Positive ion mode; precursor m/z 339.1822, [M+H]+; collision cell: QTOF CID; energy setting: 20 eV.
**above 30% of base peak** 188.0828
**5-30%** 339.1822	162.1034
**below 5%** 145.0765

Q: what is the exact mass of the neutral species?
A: 338.1743
Q: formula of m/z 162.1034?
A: C9H12N3+
Q: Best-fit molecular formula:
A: C19H22N4O2
Q: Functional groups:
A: methoxy, urea, benzene ring, pyridine, imidazole
Q: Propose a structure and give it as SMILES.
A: COCc1ccccc1CNC(=O)NCCc1cn2ccccc2n1
